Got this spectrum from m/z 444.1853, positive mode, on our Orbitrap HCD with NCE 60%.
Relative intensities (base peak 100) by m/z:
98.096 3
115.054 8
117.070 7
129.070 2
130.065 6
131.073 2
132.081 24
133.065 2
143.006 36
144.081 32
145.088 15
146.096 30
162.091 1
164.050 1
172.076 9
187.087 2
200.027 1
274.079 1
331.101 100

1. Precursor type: [M+H]+
2. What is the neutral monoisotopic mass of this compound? 443.1776
3. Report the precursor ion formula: C24H28ClFN3O2+
4. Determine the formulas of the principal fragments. 331.101 C18H17ClFN2O+; 172.076 C11H10NO+; 146.096 C10H12N+; 145.088 C10H11N+; 144.081 C10H10N+; 143.006 C7H5ClF+; 132.081 C9H10N+; 115.054 C9H7+
5. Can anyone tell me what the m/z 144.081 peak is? C10H10N+
6. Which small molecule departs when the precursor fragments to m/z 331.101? C6H11NO
7. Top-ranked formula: C24H27ClFN3O2
8. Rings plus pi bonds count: 12
9. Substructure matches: amide, tertiary amine, benzene ring, piperidine, aryl fluoride, aryl chloride
10. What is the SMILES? O=C(CN1CCc2ccccc2C1C(=O)N1CCCCC1)NCc1ccc(F)cc1Cl
11. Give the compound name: N-[(2-CHLORO-4-FLUOROPHENYL)METHYL]-2-[1-(PIPERIDINE-1-CARBONYL)-1,2,3,4-TETRAHYDROISOQUINOLIN-2-YL]ACETAMIDE
